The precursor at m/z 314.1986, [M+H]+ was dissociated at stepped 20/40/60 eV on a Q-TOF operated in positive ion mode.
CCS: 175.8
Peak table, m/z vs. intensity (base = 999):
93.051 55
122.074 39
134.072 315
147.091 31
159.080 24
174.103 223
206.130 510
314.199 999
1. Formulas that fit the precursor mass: C17H23N5O (+3.4 ppm), C11H25F2N5O3 (-3.9 ppm), C16H27NO5 (+7.7 ppm), C14H29F2NO2S (+8.4 ppm); 15 CHNOPSFCl formulas within 10 ppm
2. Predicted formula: C17H23N5O
3. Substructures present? methoxy; pyridine; pyrrolidine; pyrimidine
4. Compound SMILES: COC1CC(CNc2ccnc(C)c2)N(c2cc(C)ncn2)C1
